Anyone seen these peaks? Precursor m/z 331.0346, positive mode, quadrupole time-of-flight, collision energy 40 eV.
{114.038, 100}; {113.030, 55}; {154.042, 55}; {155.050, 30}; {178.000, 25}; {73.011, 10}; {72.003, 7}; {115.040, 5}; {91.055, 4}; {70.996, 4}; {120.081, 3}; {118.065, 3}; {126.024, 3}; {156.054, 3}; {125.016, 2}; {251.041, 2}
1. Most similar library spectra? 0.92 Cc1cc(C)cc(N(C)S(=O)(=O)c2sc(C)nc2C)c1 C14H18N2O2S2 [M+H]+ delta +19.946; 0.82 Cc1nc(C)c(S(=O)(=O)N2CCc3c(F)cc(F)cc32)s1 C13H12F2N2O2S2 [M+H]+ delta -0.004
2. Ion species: [M+H]+
3. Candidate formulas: C14H10F3O4P (+1.3 ppm), C13H15ClN2O2S2 (+3.0 ppm), C12H9F6O2P (+8.8 ppm); 117 CHNOPSFCl formulas within 10 ppm
4. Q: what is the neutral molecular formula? C13H15ClN2O2S2
5. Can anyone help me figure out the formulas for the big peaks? 178.000 C5H8NO2S2+, 154.042 C8H9ClN+, 120.081 C8H10N+, 118.065 C8H8N+, 114.038 C5H8NS+, 113.030 C5H7NS+, 91.055 C7H7+
6. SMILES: Cc1nc(C)c(S(=O)(=O)N(C)c2ccc(C)c(Cl)c2)s1
